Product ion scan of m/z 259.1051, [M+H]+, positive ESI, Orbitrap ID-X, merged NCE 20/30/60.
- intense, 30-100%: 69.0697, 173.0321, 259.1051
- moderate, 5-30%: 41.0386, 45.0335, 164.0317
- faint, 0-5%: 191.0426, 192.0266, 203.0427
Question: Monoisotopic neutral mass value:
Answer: 258.0980
Question: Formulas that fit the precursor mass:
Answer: C12H13F3N2O (-0.7 ppm), C10H18N4S2 (+2.1 ppm), C7H19FN4OS2 (-2.4 ppm), C8H20FN2O2PS (+4.3 ppm); 11 CHNOPSFCl formulas within 5 ppm
Question: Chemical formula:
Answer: C12H13F3N2O
Question: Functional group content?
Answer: pyridine; trifluoromethyl
Question: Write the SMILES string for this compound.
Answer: CC(C)C1COC(c2ccc(C(F)(F)F)cn2)=N1
